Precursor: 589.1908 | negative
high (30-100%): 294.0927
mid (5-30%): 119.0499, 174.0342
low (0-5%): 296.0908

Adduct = [2M-H]-
Formula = C13H17N3O3S
Fragments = 174.0342 C5H8N3O2S-, 119.0499 C8H7O-
Groups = phenol, sulfonamide, benzene ring, imidazole
Smiles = O=S(=O)(NC(C)c1cccc(O)c1)c1cn(C)c(C)n1
Name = N-[(1R)-1-(3-hydroxyphenyl)ethyl]-1,2-dimethyl-1H-imidazole-4-sulfonamide
Instrument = Bruker timsTOF Pro 2
Collision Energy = 20/40/60 eV combined
Ccs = 230.7
